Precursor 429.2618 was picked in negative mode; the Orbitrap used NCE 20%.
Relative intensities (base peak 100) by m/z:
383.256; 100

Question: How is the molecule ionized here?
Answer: [M+HCOO]-
Question: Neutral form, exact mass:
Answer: 384.2638
Question: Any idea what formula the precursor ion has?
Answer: C22H33N6O3-
Question: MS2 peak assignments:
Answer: 383.256 C21H31N6O-
Question: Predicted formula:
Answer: C21H32N6O
Question: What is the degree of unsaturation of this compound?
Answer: 9
Question: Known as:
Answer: N-[2-cyclopropyl-2-({pyrrolo[2,1-f][1,2,4]triazin-4-yl}amino)ethyl]-1-(2-methylpropyl)piperidine-3-carboxamide
Question: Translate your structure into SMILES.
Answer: CC(C)CN1CCCC(C(=O)NCC(Nc2ncnn3cccc23)C2CC2)C1
